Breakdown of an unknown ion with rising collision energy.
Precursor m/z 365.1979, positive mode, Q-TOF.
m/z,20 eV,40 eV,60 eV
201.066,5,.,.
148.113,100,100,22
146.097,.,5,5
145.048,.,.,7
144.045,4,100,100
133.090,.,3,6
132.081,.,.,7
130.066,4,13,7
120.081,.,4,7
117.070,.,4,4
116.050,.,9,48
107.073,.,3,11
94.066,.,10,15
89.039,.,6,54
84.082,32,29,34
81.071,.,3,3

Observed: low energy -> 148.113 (C10H14N+) base peak; high energy -> 144.045 (C9H6NO+) base peak.
Question: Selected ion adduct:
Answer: [M+H]+
Question: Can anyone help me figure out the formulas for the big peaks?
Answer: 148.113 C10H14N+, 144.045 C9H6NO+, 130.066 C9H8N+, 116.050 C8H6N+, 107.073 C7H9N+, 94.066 C6H8N+, 89.039 C7H5+, 84.082 C5H10N+
Question: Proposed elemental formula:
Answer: C21H24N4O2
Question: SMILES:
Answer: Cn1cccc1C1CCCCN1C(=O)CNC(=O)c1cc2ccccc2[nH]1
Question: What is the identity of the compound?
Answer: N-{2-[2-(1-methyl-1H-pyrrol-2-yl)piperidin-1-yl]-2-oxoethyl}-1H-indole-2-carboxamide
